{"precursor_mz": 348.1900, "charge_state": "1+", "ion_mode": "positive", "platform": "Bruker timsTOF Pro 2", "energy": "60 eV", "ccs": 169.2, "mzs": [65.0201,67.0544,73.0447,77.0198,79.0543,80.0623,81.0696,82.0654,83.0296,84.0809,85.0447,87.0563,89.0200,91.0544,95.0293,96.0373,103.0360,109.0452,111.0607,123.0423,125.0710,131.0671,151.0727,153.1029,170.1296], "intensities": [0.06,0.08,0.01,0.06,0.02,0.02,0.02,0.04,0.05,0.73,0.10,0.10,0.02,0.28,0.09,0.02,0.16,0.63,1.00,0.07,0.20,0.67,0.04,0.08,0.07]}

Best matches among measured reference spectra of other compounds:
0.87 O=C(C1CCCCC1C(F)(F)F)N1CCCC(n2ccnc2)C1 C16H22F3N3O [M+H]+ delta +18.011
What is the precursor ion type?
[M+H]+
Best-fit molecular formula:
C16H24F3N3O2
Predicted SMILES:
C1CN(C(=O)C2CCCCC2C(F)(F)F)CCC1N1CCNC1=O
